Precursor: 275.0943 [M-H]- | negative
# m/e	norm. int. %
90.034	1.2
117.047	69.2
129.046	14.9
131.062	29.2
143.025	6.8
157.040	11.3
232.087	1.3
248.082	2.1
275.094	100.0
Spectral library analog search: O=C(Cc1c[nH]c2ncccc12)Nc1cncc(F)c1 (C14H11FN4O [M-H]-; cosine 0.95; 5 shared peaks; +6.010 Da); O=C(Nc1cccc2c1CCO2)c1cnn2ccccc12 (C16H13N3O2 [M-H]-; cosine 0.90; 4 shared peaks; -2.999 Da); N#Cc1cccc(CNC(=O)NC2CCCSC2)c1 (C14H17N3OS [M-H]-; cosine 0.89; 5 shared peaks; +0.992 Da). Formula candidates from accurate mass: C10H17ClF4N2 (-0.2 ppm), C16H12N4O (+1.7 ppm), C6H18F2N6S2 (+4.8 ppm), C12H20O5S (-5.7 ppm); 26 CHNOPSFCl formulas within 10 ppm. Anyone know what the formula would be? C16H12N4O. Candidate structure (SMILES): N#Cc1cccc(NC(=O)Cc2c[nH]c3ncccc23)c1. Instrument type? Bruker timsTOF Pro 2. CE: 20/40/60 eV combined. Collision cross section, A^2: 167.9.
